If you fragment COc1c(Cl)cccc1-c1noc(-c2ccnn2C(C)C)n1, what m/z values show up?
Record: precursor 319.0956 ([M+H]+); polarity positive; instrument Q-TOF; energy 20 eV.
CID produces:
Product m/z	95.0243	137.0714	277.0487	319.0961
Relative	100	40	12	3
ann	-	-	C12H10ClN4O2+	C15H16ClN4O2+
